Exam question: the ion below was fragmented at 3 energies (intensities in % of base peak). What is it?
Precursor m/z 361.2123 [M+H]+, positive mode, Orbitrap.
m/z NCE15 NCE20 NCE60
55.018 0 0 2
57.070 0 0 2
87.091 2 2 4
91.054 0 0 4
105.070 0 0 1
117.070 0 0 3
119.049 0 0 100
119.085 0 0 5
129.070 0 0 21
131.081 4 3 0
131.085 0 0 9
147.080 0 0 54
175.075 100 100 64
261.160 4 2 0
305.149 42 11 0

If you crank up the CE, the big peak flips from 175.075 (C11H11O2+) to 119.049 (C8H7O+).
Fragments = 305.149 C16H21N2O4+, 175.075 C11H11O2+, 147.080 C10H11O+, 129.070 C10H9+, 119.049 C8H7O+
Formula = C20H28N2O4
Smiles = Cc1ccc(C(=O)CCC(=O)N2CCN(C(=O)OC(C)(C)C)CC2)cc1
Name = tert-butyl 4-[4-(4-methylphenyl)-4-oxobutanoyl]piperazine-1-carboxylate
